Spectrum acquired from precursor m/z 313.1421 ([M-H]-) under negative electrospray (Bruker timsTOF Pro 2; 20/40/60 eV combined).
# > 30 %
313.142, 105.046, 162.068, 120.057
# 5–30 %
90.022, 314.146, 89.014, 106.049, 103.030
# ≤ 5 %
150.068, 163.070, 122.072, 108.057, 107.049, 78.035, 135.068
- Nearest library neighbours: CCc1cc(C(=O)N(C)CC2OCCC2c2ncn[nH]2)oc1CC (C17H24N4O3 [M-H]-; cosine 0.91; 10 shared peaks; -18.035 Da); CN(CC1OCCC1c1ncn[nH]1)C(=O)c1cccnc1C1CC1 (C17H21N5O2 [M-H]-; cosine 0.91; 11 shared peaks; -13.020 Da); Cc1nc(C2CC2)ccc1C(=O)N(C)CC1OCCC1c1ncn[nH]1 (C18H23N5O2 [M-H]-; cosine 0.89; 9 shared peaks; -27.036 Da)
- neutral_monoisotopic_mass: 314.1491
- Possible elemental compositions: C12H27O7P (-0.2 ppm), C15H18N6O2 (+0.8 ppm), C23H19F (+7.3 ppm); 37 CHNOPSFCl formulas within 10 ppm
- What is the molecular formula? C15H18N6O2
- Which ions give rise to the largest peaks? 162.068 C8H8N3O-; 120.057 C6H6N3-; 105.046 C6H5N2-
- Substructure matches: amide; nitrile
- Proposed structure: CN(CC1OCCC1c1ncn[nH]1)C(=O)c1ccc(C#N)n1C
- Best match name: 5-cyano-N,1-dimethyl-N-{[(2S,3S)-3-(1H-1,2,4-triazol-5-yl)oxolan-2-yl]methyl}-1H-pyrrole-2-carboxamide
